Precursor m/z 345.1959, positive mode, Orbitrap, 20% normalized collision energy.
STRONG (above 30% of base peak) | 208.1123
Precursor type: [M+H]+. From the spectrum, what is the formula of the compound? C23H24N2O. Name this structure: HLCL-61. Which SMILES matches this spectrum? CCn1c2ccccc2c2cc(CNCc3ccccc3OC)ccc21.
